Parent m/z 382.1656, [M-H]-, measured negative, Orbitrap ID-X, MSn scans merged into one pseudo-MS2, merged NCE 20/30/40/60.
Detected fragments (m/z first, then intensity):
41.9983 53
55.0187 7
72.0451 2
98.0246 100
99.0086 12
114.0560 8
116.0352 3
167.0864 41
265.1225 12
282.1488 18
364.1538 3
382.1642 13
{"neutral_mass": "383.1733", "diagnostic_ions": "41.9983 = cyanate", "formula": "C22H25NO5", "name": "Sacubitrilat", "smiles": "CC(CC(Cc1ccc(-c2ccccc2)cc1)NC(=O)CCC(=O)O)C(=O)O"}
